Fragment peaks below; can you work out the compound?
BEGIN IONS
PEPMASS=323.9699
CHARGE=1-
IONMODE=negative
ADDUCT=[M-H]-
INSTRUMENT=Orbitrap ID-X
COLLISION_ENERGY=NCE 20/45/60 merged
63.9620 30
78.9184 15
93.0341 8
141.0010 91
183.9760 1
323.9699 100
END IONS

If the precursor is [M-H]-, then M = 323.9699 + 1.0073 = 324.9772 Da.
Elemental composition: C13H12BrNO2S, -0.1 ppm, RDBE 8.
Explaining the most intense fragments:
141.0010 C6H5O2S-, loss of C7H6BrN
78.9184 Br-, loss of C13H11NO2S; bromide
63.9620 O2S-, loss of C13H11BrN
Which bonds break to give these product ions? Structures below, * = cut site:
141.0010 *S(=O)(=O)c1ccccc1
Verdict: Cc1cc(Br)ccc1NS(=O)(=O)c1ccccc1 (formula C13H12BrNO2S).
